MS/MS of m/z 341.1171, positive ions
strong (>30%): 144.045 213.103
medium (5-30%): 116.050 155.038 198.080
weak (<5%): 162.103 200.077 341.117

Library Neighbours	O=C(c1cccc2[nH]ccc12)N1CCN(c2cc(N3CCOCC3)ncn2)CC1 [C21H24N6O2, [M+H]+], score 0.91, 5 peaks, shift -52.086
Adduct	[M+H]+
Neutral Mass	340.1091
Candidate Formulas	C14H18FN4O3P (-0.7 ppm), C18H17ClN4O (+2.2 ppm), C14H22ClFO6 (+2.7 ppm), C12H19ClF2N4O3 (-4.6 ppm); 83 CHNOPSFCl formulas within 10 ppm
Formula	C18H17ClN4O
Smiles	O=C(c1ccc2cc[nH]c2c1)N1CCN(c2ccncc2Cl)CC1
Instrument	Bruker timsTOF Pro 2
Collision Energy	40 eV
Ccs	184.6
